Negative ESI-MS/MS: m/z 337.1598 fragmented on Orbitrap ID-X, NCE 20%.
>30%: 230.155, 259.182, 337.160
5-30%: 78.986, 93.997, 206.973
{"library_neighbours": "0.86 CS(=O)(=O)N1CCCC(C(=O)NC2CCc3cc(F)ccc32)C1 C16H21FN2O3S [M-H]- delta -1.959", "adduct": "[M-H]-", "formula": "C17H26N2O3S", "fragments": "259.182 C16H23N2O-; 230.155 C15H20NO-; 93.997 CH4NO2S-; 78.986 CH3O2S-", "rdbe": "6", "smiles": "CCC(NC(=O)C1CCCN(S(C)(=O)=O)C1)c1ccc(C)cc1"}
